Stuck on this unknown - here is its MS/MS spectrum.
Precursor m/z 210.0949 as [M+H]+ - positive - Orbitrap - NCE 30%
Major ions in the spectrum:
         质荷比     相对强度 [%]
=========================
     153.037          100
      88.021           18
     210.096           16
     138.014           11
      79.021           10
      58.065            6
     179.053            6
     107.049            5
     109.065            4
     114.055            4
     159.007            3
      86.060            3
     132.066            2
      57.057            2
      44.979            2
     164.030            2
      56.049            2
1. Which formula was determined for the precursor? C11H16NOS+
2. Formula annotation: C11H15NOS
3. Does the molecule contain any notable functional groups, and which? methoxy; tertiary amine; thioether; benzene ring
4. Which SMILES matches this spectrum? COc1ccc2c(c1)CN(C)CCS2
